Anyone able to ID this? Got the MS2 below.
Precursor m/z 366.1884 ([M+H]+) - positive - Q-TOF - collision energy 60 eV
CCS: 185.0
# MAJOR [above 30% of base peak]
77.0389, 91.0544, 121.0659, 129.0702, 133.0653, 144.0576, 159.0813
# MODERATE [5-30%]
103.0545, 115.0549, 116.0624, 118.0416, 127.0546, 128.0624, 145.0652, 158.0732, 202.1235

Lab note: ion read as [M+H]+, so M = 366.1884 - 1.0073 = 365.1811 Da.
Of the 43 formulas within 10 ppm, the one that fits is C20H25F2NO3 (+2.4 ppm, RDBE 8).
Consistent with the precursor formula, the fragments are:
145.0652 C10H9O+, loss of C10H17F2NO2
133.0653 C9H9O+, loss of C11H17F2NO2
129.0702 C10H9+, loss of C10H17F2NO3
91.0544 C7H7+, loss of C13H19F2NO3
77.0389 C6H5+, loss of C14H21F2NO3; phenyl
Rough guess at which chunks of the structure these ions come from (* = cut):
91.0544 *C1(*)CC2(CCC2)C1
77.0389 *c1ccc(*)cc1
Matched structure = (3S)-3-(difluoromethoxy)-1-[2-(4-methoxyphenyl)spiro[3.3]heptane-2-carbonyl]pyrrolidine, C20H25F2NO3, COc1ccc(C2(C(=O)N3CCC(OC(F)F)C3)CC3(CCC3)C2)cc1
